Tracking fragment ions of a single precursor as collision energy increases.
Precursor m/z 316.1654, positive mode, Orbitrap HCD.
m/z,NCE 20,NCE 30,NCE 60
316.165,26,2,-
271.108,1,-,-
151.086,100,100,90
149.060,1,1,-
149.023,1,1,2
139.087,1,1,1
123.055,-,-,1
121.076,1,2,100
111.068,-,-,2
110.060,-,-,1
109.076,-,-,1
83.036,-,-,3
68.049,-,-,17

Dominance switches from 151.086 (C8H11N2O+) to 121.076 (C7H9N2+) across the collision energy range.
Adduct: [M+H]+
Fragments: 151.086 C8H11N2O+, 121.076 C7H9N2+
Formula: C17H21N3O3
Smiles: Cc1ccccc1OCC(=O)NCc1nn(C)c2c1COCC2
